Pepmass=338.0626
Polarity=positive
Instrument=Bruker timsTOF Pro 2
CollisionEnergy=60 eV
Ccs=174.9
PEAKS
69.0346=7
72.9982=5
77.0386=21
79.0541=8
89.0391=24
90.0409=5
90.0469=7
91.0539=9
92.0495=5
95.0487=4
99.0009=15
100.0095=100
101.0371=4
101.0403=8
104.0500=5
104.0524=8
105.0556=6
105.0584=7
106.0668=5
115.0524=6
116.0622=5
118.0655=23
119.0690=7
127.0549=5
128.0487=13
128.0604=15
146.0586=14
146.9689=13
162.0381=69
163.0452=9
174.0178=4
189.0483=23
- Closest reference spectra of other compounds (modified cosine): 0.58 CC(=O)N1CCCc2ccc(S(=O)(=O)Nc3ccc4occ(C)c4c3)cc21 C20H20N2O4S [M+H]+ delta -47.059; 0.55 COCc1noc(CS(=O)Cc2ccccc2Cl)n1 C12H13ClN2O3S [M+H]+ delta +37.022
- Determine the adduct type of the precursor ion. [M+H]+
- What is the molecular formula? C14H15N3O3S2
- Moieties: amide, sulfonamide, benzene ring, thiazole
- Any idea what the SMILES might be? O=C(NCc1ccc(S(=O)(=O)Nc2nccs2)cc1)C1CC1
